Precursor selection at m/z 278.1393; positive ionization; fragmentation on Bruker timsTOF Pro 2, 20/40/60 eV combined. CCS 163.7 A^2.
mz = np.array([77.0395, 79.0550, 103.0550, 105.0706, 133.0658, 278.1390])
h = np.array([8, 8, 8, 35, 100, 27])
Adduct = [M+H]+
Neutral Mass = 277.1314
Formula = C15H19NO4
Fragments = 133.0658 C9H9O+, 105.0706 C8H9+, 79.0550 C6H7+
Rdbe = 7
Groups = carboxylic acid, amide, alcohol, benzene ring, piperidine
Smiles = Cc1ccc(C(=O)N2CCC(O)(C(=O)O)CC2)c(C)c1
